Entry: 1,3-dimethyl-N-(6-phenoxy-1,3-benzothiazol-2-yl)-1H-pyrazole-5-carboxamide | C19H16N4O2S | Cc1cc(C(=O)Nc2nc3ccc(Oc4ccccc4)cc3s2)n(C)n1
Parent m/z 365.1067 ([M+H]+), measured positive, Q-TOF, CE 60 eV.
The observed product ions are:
BEGIN PEAKS
77.039 / 4% "C6H5+"
82.030 / 3%
97.076 / 32% "C5H9N2+"
123.056 / 100% "C6H7N2O+"
135.001 / 2% "C6H3N2S+"
148.009 / 13% "C7H4N2S+"
162.996 / 3% "C7H3N2OS+"
171.027 / 4%
172.034 / 3%
176.005 / 55% "C8H4N2OS+"
186.038 / 3%
190.992 / 5% "C8H3N2O2S+"
209.047 / 6%
241.044 / 7% "C13H9N2OS+"
269.039 / 24% "C14H9N2O2S+"
END PEAKS
Ion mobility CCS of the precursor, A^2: 195.6
